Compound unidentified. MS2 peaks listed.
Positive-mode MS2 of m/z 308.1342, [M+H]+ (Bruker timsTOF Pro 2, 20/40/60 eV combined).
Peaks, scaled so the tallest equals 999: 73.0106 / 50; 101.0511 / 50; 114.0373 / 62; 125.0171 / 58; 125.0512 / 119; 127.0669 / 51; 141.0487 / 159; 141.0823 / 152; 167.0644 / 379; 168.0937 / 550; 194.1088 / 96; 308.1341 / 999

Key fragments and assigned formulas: 168.0937 C8H11FN3+; 167.0644 C8H11N2S+; 141.0487 C6H9N2S+
Precursor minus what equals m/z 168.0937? C6H8N2S
What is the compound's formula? C14H18FN5S
Equivalents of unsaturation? 8
Structural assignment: Cc1csc(N2CCN(c3nc(C)nc(C)c3F)CC2)n1
Which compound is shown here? 5-fluoro-2,4-dimethyl-6-[4-(4-methyl-1,3-thiazol-2-yl)piperazin-1-yl]pyrimidine
